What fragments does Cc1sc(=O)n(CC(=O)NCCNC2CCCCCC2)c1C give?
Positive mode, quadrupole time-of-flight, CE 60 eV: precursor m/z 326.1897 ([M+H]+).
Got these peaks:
m/z 84.068, 4 (C4H8N2+); 85.052, 4 (C4H7NO+); 87.026, 28; 114.038, 100 (C5H8NS+); 142.032, 14 (C6H8NOS+).
CCS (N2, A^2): 176.8
